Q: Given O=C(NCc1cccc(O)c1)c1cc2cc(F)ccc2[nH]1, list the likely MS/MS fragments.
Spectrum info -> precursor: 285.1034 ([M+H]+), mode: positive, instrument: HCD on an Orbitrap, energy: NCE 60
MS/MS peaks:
77.038 2 C6H5+
79.054 13 C6H7+
95.049 14 C6H7O+
105.044 3
107.049 100 C7H7O+
136.055 4 C8H7FN+
162.035 6 C9H5FNO+
